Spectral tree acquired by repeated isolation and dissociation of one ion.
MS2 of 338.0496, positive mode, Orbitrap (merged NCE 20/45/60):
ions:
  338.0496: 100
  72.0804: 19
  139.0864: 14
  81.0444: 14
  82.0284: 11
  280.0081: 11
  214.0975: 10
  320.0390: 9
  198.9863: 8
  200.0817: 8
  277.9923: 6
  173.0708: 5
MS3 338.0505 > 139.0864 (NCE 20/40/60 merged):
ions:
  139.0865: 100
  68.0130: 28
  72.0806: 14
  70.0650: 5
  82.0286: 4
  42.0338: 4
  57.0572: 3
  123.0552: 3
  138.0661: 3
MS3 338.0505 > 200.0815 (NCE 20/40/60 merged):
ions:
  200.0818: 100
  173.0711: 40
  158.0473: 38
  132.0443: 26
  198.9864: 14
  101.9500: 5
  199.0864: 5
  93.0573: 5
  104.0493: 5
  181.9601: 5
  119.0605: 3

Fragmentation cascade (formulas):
C14H17BrN3O2+ -(C3H7BrO)-> C11H10N3O+
ADDUCT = [M+H]+
FORMULA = C14H16BrN3O2
SMILES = CC(O)CN(C)c1cc(Oc2ccccc2Br)ncn1
